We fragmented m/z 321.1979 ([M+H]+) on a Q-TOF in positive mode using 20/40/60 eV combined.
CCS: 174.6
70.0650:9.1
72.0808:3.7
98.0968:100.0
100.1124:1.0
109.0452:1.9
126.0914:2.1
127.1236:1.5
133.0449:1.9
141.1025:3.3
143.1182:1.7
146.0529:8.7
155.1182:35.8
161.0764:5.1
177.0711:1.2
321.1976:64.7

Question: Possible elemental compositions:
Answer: C18H25FN2O2 (+1.9 ppm), C21H24N2O (+5.5 ppm), C13H28N4O3S (+7.5 ppm); 18 CHNOPSFCl formulas within 10 ppm
Question: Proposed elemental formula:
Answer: C18H25FN2O2
Question: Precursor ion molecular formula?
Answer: C18H26FN2O2+
Question: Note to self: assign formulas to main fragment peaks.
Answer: 161.0764 C11H10F+; 155.1182 C8H15N2O+; 146.0529 C10H7F+; 141.1025 C7H13N2O+; 98.0968 C6H12N+; 72.0808 C4H10N+; 70.0650 C4H8N+
Question: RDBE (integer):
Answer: 7
Question: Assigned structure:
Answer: CCN(CC(=O)NCC1CCOC1c1ccc(F)cc1)C1CC1
